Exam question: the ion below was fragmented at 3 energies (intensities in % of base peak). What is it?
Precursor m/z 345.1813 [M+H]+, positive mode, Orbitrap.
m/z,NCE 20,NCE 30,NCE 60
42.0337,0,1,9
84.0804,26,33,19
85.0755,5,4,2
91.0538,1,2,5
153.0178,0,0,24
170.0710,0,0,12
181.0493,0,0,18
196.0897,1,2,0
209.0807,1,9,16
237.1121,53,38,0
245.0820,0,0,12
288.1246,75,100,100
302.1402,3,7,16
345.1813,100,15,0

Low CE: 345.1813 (C20H21N6+) most intense. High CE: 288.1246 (C17H14N5+) most intense.
1. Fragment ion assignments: 302.1402 C18H16N5+, 288.1246 C17H14N5+, 245.0820 C15H9N4+, 84.0804 C5H10N+
2. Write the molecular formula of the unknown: C20H20N6
3. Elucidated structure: CN1CCN(c2nc3ccccc3c3nc(-c4ccccc4)nn23)CC1
